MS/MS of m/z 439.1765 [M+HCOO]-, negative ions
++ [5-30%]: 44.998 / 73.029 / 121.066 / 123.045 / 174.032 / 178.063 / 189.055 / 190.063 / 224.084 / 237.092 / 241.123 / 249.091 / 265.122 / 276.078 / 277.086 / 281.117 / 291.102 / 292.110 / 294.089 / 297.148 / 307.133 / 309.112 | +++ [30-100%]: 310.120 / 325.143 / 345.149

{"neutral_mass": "394.1792", "candidate_formulas": "C24H26O5 (+0.7 ppm), C21H27FO6 (-2.2 ppm), C17H23F5N4O (-2.3 ppm), C19H26F4O4 (+4.0 ppm), C16H30F4O4S (-4.6 ppm); 49 CHNOPSFCl formulas within 5 ppm", "formula": "C21H27FO6", "precursor_ion": "C22H28FO8-", "fragments": "345.149 C20H22FO4-, 325.143 C20H21O4-, 310.120 C19H18O4-, 309.112 C19H17O4-, 307.133 C20H19O3-, 292.110 C19H16O3-, 123.045 C7H7O2-, 121.066 C8H9O-", "name": "triamcinolone", "smiles": "OC1(C(=O)CO)C(O)CC2C3CCC4=CC(=O)C=CC4(C)C3(F)C(O)CC21C", "instrument": "Orbitrap ID-X", "collision_energy": "NCE 60%"}
